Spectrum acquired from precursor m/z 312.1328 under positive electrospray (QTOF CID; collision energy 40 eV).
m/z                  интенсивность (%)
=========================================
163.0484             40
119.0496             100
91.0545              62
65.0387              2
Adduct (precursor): [M+H]+. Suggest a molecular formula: C15H16F3N3O. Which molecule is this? N,3-dimethyl-N-{[1-(2,2,2-trifluoroethyl)-1H-imidazol-2-yl]methyl}benzamide. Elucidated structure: c1(C)cccc(C(=O)N(C)Cc2nccn2CC(F)(F)F)c1.
